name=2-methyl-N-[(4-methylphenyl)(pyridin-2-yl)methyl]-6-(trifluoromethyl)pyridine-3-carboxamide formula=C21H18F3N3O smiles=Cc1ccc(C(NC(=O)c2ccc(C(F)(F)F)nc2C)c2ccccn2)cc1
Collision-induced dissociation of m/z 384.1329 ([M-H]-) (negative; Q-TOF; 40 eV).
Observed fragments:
- 160.038,1000 C7H5F3N-
- 223.088,149 C14H11N2O-
- 116.050,143 C8H6N-
- 103.030,30 C6H3N2-
CCS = 196.4
